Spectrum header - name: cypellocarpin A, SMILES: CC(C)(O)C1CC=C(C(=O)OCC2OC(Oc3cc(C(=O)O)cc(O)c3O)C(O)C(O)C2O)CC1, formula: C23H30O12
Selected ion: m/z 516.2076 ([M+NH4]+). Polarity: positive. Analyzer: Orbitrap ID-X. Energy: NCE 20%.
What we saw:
mz  norm. int.  label
127.039  0.03  C6H7O3+
145.050  0.03  C6H9O4+
147.081  0.07  C10H11O+
149.096  0.77  C10H13O+
165.091  0.04  C10H13O2+
167.107  0.47  C10H15O2+
291.123  0.02  C16H19O5+
293.139  0.22  C16H21O5+
309.134  0.07  C16H21O6+
311.149  1.00  C16H23O6+
329.160  0.08  C16H25O7+
